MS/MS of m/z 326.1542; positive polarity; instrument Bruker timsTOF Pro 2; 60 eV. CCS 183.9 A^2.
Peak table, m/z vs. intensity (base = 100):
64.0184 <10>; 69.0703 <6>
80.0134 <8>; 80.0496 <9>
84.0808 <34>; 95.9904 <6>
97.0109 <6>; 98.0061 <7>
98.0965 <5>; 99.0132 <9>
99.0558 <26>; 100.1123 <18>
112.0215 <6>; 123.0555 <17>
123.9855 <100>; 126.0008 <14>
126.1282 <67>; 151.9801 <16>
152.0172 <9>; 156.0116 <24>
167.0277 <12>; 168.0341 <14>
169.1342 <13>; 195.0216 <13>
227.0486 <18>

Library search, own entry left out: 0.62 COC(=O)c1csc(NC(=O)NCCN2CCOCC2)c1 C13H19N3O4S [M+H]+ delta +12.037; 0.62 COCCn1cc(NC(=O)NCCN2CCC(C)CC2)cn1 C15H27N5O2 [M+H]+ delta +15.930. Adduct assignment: [M+H]+. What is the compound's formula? C15H23N3O3S. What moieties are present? ester; methoxy; tertiary amine; urea; piperidine; thiophene. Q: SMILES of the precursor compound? COC(=O)c1csc(NC(=O)NCCN2CCC(C)CC2)c1.
